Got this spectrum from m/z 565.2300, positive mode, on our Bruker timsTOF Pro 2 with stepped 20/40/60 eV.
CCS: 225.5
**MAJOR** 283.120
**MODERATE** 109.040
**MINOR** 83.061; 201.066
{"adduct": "[2M+H]+", "formula": "C15H14N4O2", "smiles": "N(C(=O)c1cnn(C)c1)c1cc(-c2ncco2)ccc1C"}
